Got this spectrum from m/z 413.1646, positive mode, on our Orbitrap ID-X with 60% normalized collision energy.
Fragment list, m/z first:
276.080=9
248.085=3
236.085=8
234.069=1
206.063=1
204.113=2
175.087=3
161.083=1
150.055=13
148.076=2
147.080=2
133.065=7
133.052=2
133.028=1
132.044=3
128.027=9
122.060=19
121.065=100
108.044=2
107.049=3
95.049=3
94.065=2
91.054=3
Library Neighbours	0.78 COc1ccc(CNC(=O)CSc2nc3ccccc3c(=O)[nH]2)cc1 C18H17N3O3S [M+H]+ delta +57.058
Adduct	[M+H]+
Formula	C21H24N4O3S
Fragments	276.080 C13H14N3O2S+; 236.085 C11H14N3OS+; 150.055 C8H8NO2+; 128.027 C4H6N3S+; 122.060 C7H8NO+; 121.065 C8H9O+; 107.049 C7H7O+; 95.049 C6H7O+
Diagnostic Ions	121.065 = methoxybenzyl, 107.049 = hydroxybenzyl, 91.054 = benzyl/tropylium
Groups	amide, methoxy, thioether, benzene ring
Smiles	CCOc1ccc(NC(=O)CSc2nnc(Cc3ccc(OC)cc3)n2C)cc1
